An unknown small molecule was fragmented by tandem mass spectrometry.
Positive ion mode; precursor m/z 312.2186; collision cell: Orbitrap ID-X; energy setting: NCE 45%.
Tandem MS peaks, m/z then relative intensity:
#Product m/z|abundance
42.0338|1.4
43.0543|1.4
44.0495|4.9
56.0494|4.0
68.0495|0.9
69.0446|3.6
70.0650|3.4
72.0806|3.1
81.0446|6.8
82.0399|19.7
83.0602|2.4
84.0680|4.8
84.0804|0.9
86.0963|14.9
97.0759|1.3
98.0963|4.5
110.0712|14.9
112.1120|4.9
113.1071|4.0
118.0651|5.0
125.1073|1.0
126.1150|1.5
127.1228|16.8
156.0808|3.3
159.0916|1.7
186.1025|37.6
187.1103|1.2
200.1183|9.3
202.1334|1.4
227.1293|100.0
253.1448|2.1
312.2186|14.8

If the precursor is [M+H]+, then M = 312.2186 - 1.0073 = 311.2113 Da.
Even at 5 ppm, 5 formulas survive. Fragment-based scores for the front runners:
C18H25N5 +1.1 ppm, 100%
C14H30FNO5 +1.7 ppm, 45%
C15H26FN5O -2.6 ppm, 45%
m/z 186.1025 fits C18H25N5 (as C11H12N3+) and rules out C14H30FNO5.
With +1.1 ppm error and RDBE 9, C18H25N5 fits the fragments better than the alternatives.
With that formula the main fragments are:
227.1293 C13H15N4+, loss of C5H11N
186.1025 C11H12N3+, loss of C7H14N2
127.1228 C7H15N2+, loss of C11H11N3
86.0963 C5H12N+, loss of C13H14N4
81.0446 C4H5N2+, loss of C14H21N3
Here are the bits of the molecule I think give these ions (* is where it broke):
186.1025 *c1nc(-c2cccc(C)c2)nnc1C
127.1228 *N1CCN(CCC)CC1
81.0446 *N1CCN(*)CC1
Final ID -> CCCN1CCN(c2nc(-c3cccc(C)c3)nnc2C)CC1 | C18H25N5
